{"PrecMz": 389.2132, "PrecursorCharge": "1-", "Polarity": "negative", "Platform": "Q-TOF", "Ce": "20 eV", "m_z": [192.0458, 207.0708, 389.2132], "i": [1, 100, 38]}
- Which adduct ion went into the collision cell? [M-H]-
- Neutral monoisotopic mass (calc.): 390.2202
- Annotated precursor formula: C19H29N6OS-
- Product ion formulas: 207.0708 C9H11N4S-
- Formula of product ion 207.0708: C9H11N4S-
- The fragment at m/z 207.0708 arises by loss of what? C10H18N2O
- Top-ranked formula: C19H30N6OS
- Total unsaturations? 8
- Structural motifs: amide; tertiary amine; thioether; piperidine; pyrimidine
- Assigned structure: CSc1nc2nc(C)c(CC(=O)NCCCN3CCCCC3C)c(C)n2n1
